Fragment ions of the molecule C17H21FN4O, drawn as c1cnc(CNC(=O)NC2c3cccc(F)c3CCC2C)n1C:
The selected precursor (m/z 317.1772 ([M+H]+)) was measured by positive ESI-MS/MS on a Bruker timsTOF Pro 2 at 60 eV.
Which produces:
163.092 5
148.068 6
147.060 4
146.052 2
135.061 15
134.052 3
133.045 6
123.061 9
115.054 6
109.045 19
103.054 3
95.060 100
Collision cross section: 177.3
